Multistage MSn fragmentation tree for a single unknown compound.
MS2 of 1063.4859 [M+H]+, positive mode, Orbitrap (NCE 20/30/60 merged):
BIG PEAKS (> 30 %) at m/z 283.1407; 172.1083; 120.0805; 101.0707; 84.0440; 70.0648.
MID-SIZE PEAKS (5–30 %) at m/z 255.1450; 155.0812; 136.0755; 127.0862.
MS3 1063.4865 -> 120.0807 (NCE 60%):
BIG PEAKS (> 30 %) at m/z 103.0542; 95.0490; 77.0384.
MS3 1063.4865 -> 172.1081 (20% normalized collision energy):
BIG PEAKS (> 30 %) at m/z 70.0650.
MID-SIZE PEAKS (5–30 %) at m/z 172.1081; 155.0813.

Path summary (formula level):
C54H67N10O13+ -(C46H57N9O13)-> C8H10N+
{"formula": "C54H66N10O13", "smiles": "C(CC(NC(=O)CNC(=O)C1CCCN1C(=O)C(Cc1ccccc1)NC(=O)C(N)Cc1ccc(O)cc1)C(=O)NC(Cc1ccccc1)C(=O)NC(C)C(=O)NC(Cc1ccccc1)C(=O)NC(CO)C(=O)O)C(N)=O", "name": "chemerin C-terminal peptide"}
